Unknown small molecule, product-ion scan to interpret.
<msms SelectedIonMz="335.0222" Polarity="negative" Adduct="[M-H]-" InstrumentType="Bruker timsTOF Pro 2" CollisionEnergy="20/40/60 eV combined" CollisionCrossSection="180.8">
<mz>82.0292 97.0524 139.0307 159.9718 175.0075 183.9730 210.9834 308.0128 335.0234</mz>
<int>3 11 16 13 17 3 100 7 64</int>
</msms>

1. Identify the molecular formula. C13H10Cl2N6O
2. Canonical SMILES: Cn1ncnc1NC(=O)c1cnn(-c2ccc(Cl)cc2Cl)c1
